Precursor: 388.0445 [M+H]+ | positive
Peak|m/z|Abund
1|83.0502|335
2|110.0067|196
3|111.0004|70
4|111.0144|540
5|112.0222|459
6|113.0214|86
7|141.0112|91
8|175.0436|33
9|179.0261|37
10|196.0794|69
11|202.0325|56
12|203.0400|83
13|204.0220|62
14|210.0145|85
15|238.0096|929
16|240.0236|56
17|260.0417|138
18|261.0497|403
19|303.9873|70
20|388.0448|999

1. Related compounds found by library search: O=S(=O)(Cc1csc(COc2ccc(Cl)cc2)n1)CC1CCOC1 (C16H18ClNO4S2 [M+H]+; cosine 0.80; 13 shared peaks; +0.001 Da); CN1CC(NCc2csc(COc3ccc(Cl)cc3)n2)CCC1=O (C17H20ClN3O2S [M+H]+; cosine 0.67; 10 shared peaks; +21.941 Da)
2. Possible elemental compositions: C11H15FNO11P (+1.4 ppm), C16H18ClNO4S2 (+1.7 ppm), C17H14ClF3NO2P (-7.9 ppm); 185 CHNOPSFCl formulas within 10 ppm
3. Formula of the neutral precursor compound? C16H18ClNO4S2
4. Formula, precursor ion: C16H19ClNO4S2+
5. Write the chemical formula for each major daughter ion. 238.0096 C11H9ClNOS+; 112.0222 C5H6NS+; 111.0144 C5H5NS+; 110.0067 C5H4NS+; 83.0502 C5H7O+
6. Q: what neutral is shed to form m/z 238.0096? C5H10O3S
7. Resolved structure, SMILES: O=S(=O)(Cc1csc(COc2ccc(Cl)cc2)n1)C1CCOCC1
8. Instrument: Bruker timsTOF Pro 2
9. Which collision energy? stepped 20/40/60 eV
10. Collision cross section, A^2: 190.7
